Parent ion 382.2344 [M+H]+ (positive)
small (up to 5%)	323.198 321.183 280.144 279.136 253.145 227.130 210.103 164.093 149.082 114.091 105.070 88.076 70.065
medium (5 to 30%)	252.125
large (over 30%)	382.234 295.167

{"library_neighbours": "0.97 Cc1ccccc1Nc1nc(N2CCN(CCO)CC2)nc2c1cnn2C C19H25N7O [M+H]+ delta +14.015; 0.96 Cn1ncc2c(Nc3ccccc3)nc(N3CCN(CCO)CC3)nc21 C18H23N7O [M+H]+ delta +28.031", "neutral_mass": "381.2277", "formula": "C20H27N7O", "smiles": "Cc1ccc(Nc2nc(N3CCN(CCO)CC3)nc3c2cnn3C)cc1C", "instrument": "Orbitrap ID-X", "collision_energy": "stepped or merged NCE 20/45/60"}
